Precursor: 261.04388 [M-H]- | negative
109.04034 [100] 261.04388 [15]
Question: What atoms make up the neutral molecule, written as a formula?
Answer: C13H11ClN2O2
Question: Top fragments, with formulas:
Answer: 109.04034 C5H5N2O-
Question: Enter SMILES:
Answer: O=C(Cc1cccc(Cl)c1)Nc1c[nH]ccc1=O
Question: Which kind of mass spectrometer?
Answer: Orbitrap ID-X
Question: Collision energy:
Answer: NCE 15%
